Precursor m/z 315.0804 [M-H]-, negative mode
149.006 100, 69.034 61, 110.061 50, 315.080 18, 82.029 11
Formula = C16H16N2O3S
Groups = amide, furan, thiophene
Smiles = Cc1noc(C)c1CC(=O)NCc1cc(-c2ccco2)cs1
Instrument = Orbitrap ID-X
Collision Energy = NCE 30%
